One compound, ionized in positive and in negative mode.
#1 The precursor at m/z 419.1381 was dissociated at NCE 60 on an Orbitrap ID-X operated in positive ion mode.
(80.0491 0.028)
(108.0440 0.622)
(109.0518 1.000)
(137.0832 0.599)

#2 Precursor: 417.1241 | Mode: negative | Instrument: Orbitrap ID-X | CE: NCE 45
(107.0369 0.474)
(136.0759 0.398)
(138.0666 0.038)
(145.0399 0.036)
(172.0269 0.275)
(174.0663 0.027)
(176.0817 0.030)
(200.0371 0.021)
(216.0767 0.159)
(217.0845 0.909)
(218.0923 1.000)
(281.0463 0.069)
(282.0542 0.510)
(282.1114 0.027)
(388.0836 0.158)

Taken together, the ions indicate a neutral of 418.1308 from 419.1381 as [M+H]+; 418.1314 from 417.1241 as [M-H]-.
- Top-ranked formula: C19H22N4O5S
- Fragmentation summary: from the [M-H]- precursor, 388.0836 C17H16N4O5S-, 282.0542 C11H12N3O4S-, 138.0666 C6H8N3O-
- Top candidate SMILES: CCOc1ccc(NS(=O)(=O)c2cc(-c3[nH]ncc3C(=O)N(C)C)oc2C)cc1
- So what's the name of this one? 5-{4-[(4-ETHOXYPHENYL)SULFAMOYL]-5-METHYLFURAN-2-YL}-N,N-DIMETHYL-1H-PYRAZOLE-4-CARBOXAMIDE
